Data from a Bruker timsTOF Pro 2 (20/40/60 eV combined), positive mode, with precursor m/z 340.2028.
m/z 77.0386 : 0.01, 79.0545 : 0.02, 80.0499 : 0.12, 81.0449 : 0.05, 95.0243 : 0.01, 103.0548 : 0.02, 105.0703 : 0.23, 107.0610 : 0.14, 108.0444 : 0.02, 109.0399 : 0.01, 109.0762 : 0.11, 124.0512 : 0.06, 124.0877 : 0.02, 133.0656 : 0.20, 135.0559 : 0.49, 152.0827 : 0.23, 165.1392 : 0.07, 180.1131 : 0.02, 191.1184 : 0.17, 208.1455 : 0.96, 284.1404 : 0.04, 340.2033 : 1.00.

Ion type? [M+H]+. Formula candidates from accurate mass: C15H28F3N3S (-0.2 ppm), C20H25N3O2 (+2.5 ppm), C12H29N5O4S (+4.4 ppm), C15H31FNO4P (-5.7 ppm), C17H29N3O2S (-7.4 ppm); 29 CHNOPSFCl formulas within 10 ppm. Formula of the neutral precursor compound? C20H25N3O2. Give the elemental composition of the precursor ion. C20H26N3O2+. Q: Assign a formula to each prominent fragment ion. 208.1455 C11H18N3O+; 191.1184 C11H15N2O+; 152.0827 C7H10N3O+; 135.0559 C7H7N2O+; 133.0656 C9H9O+; 109.0762 C6H9N2+; 107.0610 C6H7N2+; 105.0703 C8H9+. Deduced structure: Cc1ccc2c(c1)C(NC(=O)c1cnn(CC(C)C)c1C1CC1)CO2. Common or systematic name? 5-cyclopropyl-N-(5-methyl-2,3-dihydro-1-benzofuran-3-yl)-1-(2-methylpropyl)-1H-pyrazole-4-carboxamide.
